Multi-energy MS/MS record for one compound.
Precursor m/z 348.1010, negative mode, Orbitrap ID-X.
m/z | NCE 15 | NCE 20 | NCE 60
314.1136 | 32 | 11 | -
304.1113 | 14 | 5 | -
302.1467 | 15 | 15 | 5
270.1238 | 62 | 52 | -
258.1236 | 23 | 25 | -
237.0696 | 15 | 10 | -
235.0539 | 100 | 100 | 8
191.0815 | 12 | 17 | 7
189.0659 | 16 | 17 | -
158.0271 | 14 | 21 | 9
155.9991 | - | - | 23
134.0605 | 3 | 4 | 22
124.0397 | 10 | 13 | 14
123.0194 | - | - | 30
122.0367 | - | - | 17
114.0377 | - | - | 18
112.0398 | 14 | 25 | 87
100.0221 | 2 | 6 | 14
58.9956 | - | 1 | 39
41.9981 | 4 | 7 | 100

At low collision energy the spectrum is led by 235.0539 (C11H11N2O2S-); at high energy, 41.9981 (CNO-) takes over.
{"adduct": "[M-H]-", "fragments": "314.1136 C16H16N3O4-, 304.1113 C15H18N3O2S-, 270.1238 C15H16N3O2-, 258.1236 C14H16N3O2-, 237.0696 C11H13N2O2S-, 235.0539 C11H11N2O2S-, 191.0815 C10H11N2O2-, 189.0659 C10H9N2O2-", "formula": "C16H19N3O4S", "smiles": "CC1=C(C(=O)O)N2C(=O)C(NC(=O)C(N)C3=CCC=CC3)C2SC1", "name": "cephradine"}
